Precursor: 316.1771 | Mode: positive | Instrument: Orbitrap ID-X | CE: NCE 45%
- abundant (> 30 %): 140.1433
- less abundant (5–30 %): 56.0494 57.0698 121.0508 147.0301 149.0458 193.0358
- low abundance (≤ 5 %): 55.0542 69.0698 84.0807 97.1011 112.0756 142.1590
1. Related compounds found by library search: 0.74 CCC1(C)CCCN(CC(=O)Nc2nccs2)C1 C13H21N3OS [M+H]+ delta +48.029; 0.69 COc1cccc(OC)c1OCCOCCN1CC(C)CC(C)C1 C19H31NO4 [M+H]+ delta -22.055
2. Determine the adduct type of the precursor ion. [M+H]+
3. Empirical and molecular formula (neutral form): C16H21N5O2
4. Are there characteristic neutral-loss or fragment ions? 84.0807 = tetrahydropyridinium (piperidine type); 57.0698 = butyl cation
5. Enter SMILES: C1CN(C(=O)c2nc3cncnc3[nH]c2=O)CCC1C(C)(C)C
